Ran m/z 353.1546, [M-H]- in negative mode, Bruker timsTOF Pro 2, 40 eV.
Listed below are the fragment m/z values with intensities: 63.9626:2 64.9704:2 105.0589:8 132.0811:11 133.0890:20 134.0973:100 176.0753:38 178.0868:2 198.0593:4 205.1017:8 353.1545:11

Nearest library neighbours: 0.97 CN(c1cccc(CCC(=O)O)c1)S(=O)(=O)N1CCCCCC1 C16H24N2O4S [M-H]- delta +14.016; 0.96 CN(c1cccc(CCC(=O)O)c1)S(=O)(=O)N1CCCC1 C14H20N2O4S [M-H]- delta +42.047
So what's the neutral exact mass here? 354.1613
What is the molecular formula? C17H26N2O4S
Suggested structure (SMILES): CCC1CCN(S(=O)(=O)N(C)c2cccc(CCC(=O)O)c2)CC1
